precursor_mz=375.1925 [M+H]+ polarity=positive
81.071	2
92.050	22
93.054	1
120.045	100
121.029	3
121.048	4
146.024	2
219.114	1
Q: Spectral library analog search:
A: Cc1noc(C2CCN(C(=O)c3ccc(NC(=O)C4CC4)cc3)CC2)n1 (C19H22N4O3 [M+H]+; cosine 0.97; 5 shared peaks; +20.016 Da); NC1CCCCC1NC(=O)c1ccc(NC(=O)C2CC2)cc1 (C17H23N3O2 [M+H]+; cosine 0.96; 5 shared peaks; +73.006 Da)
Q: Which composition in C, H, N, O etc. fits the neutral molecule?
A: C20H26N2O5
Q: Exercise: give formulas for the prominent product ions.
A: 120.045 C7H6NO+, 92.050 C6H6N+
Q: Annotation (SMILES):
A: CC1CC(C(=O)Nc2ccc(C(=O)N3CCC(C(=O)O)CC3)cc2)CCO1
Q: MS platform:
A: Bruker timsTOF Pro 2
Q: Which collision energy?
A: 60 eV
Q: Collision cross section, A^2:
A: 203.9
